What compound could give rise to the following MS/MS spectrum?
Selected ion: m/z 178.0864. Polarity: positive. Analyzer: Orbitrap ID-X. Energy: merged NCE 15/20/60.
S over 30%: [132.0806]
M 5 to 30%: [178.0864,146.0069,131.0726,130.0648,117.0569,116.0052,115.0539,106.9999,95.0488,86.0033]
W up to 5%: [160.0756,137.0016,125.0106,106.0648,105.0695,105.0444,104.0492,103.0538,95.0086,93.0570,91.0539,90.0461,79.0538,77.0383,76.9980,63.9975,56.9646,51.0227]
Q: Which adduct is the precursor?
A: [M+H]+
Q: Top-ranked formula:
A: C10H11NO2
Q: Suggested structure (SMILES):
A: O=C(O)C1(Nc2ccccc2)CC1
Q: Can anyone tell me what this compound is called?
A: 1-(Phenylamino)cyclopropane-1-carboxylic acid
